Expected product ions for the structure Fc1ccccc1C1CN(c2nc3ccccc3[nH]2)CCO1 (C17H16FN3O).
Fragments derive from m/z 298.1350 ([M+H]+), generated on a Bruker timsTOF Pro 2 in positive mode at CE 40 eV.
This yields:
<MZ>92.0504 109.0456 118.0532 119.0614 131.0611 132.0565 146.0722 158.0722 160.0876 170.0723 226.0904 227.0985 232.0878 233.0953 237.0830 253.1022 254.1093 280.1253 298.1367</MZ>
<relInt>7 5 8 40 3 4 4 4 100 3 7 6 7 96 4 5 21 5 13</relInt>
<label>"" "C7H6F+" "" "" "" "" "" "" "" "" "" "" "" "" "C15H10FN2+" "" "C15H13FN3+" "C17H15FN3+" "C17H17FN3O+"</label>
